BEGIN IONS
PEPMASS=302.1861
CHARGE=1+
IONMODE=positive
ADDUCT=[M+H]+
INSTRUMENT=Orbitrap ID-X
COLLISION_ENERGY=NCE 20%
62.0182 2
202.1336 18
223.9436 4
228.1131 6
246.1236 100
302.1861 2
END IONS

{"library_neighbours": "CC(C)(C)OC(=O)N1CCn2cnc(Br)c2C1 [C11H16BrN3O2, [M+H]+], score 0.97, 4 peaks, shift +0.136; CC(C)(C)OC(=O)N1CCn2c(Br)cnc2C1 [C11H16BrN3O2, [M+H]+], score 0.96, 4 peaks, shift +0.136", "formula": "C17H23N3O2", "fragments": "246.1236 C13H16N3O2+; 228.1131 C13H14N3O+; 202.1336 C12H16N3+", "smiles": "Cn1c(C2CCN(C(=O)OC(C)(C)C)C2)nc2ccccc21"}
